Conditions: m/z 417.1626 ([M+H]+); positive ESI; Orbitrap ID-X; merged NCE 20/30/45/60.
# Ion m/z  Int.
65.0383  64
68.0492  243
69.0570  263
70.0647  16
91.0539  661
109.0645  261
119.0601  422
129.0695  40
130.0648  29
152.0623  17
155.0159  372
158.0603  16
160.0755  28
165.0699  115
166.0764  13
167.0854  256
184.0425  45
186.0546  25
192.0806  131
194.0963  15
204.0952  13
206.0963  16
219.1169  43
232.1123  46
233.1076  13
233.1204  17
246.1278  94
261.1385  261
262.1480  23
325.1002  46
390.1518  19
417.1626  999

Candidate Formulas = C25H24N2O2S (-1.3 ppm), C19H29ClF4OS (-2.5 ppm), C10H22F6N8OS (+2.8 ppm), C18H26F5O3P (+3.2 ppm), C14H21FN8O6 (-3.6 ppm); 84 CHNOPSFCl formulas within 5 ppm
Formula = C25H24N2O2S
Fragments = 155.0159 C7H7O2S+, 91.0539 C7H7+, 69.0570 C4H7N+
Groups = nitrile, sulfonamide, benzene ring, pyrrolidine
Smiles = Cc1ccc(S(=O)(=O)N2CCC(C(C#N)(c3ccccc3)c3ccccc3)C2)cc1
